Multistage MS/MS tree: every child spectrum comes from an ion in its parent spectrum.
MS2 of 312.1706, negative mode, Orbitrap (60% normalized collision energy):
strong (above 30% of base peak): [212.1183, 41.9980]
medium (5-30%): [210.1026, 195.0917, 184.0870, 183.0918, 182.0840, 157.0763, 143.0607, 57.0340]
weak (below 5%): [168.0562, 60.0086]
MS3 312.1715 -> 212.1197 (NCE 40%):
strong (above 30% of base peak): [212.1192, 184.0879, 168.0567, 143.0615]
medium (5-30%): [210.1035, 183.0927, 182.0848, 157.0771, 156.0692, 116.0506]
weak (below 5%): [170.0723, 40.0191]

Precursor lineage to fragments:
C18H22N3O2- -(C5H8O2)-> C13H14N3-
Adduct	[M-H]-
Formula	C18H23N3O2
Smiles	CC(C)(C)OC(=O)N1CCCC1c1ncc(-c2ccccc2)[nH]1
